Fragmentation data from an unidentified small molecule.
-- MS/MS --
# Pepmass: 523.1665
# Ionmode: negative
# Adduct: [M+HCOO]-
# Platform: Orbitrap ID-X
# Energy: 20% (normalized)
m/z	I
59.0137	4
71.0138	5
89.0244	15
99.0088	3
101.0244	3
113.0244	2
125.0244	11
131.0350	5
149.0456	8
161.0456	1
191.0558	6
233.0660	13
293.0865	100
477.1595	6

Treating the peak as [M+HCOO]- leaves a neutral of 523.1665 - 44.9982 = 478.1683 Da.
Note: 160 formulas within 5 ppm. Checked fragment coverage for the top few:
C18H32F2O10S -0.3 ppm, 100%
C18H26N10O2S2 +0.3 ppm, 100%
C20H30O13 -0.7 ppm, 100%
Candidate C20H30O13 preferred (-0.7 ppm, RDBE 6); candidates such as C18H32F2O10S achieve the same coverage only with more heteroatom kinds.
Product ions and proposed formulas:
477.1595 C20H29O13-, loss of formic acid from the adduct (CH2O2)
293.0865 C11H17O9-, loss of C10H14O6
233.0660 C9H13O7-, loss of C12H18O8
191.0558 C7H11O6-, loss of C14H20O9
149.0456 C5H9O5-, loss of C16H22O10
125.0244 C6H5O3-, loss of C15H26O12
89.0244 C3H5O3-, loss of C18H26O12
The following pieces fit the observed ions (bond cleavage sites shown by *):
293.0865 *C1OC(COC2OCC(O)(CO)C2O)C(O)C(O)C1O
233.0660 *C(O)C(O)C(*)COC1OCC(O)(CO)C1O
191.0558 *OC(*)COC1OCC(O)(CO)C1O
149.0456 *OC1OCC(O)(CO)C1O
The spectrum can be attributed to Kelampayoside A, C20H30O13, COc1cc(OC2OC(COC3OCC(O)(CO)C3O)C(O)C(O)C2O)cc(OC)c1OC.
Isomers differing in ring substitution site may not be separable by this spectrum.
